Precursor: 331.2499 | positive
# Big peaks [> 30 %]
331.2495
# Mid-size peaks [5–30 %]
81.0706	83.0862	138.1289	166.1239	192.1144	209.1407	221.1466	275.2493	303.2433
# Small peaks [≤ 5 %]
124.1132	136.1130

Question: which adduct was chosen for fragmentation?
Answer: [M+H]+
Question: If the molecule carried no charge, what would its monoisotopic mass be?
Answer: 330.2420
Question: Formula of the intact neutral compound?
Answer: C19H30N4O
Question: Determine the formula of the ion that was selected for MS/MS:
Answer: C19H31N4O+
Question: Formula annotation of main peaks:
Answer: 209.1407 C10H17N4O+; 192.1144 C10H14N3O+; 166.1239 C10H16NO+; 138.1289 C9H16N+; 136.1130 C9H14N+; 124.1132 C8H14N+; 83.0862 C6H11+; 81.0706 C6H9+
Question: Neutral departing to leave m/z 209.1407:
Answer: C9H14
Question: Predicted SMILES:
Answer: Cc1c(C(=O)N2CCCC2C2CCCC2)nnn1CC1CCCC1
Question: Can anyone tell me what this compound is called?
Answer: 1-(cyclopentylmethyl)-4-(2-cyclopentylpyrrolidine-1-carbonyl)-5-methyl-1H-1,2,3-triazole
Question: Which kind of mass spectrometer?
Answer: Bruker timsTOF Pro 2
Question: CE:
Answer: 20/40/60 eV combined
Question: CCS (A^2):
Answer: 185.9
